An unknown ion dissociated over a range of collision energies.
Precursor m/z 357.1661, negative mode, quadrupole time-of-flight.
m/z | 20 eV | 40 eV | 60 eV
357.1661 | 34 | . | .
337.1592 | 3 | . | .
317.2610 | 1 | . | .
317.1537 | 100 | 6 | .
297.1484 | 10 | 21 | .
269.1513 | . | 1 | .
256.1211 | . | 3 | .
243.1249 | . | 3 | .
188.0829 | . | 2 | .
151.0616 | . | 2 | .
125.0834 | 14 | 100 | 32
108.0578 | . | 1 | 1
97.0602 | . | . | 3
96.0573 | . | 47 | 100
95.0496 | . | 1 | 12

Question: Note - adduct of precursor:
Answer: [M-H]-
Question: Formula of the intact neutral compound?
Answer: C15H21F3N6O
Question: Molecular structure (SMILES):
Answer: Cc1nc(CCNC(=O)C(C)c2c(C)nn(CC(F)(F)F)c2C)n[nH]1
